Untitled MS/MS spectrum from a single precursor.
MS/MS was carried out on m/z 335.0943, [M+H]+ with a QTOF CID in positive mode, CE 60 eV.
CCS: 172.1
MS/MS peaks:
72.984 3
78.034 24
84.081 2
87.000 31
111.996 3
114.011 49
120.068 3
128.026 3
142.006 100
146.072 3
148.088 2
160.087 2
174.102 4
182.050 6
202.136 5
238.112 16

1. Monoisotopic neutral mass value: 334.0866
2. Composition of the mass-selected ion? C12H20ClN4O3S+
3. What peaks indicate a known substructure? 84.081 = tetrahydropyridinium (piperidine type)
4. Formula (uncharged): C12H19ClN4O3S
5. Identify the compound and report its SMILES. Cn1cc(Cl)cc1C(=O)N1CCCCC1CNS(N)(=O)=O
